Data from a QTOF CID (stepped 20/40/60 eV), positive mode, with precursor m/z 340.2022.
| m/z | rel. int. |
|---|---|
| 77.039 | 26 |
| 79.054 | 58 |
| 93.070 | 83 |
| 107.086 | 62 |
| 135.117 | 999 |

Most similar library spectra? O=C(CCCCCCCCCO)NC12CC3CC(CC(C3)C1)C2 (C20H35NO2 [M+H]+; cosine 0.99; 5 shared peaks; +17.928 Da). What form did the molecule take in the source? [M+H]+. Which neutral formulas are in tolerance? C20H25N3O2 (+0.7 ppm), C17H29ClF3N (+2.5 ppm), C12H29N5O4S (+2.6 ppm), C13H30FN5S2 (+6.7 ppm), C15H23F2N7 (-10.0 ppm); 29 CHNOPSFCl formulas within 10 ppm. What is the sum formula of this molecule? C20H25N3O2. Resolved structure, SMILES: COc1ccnc(C(=O)N(CCC#N)C23CC4CC(CC(C4)C2)C3)c1.
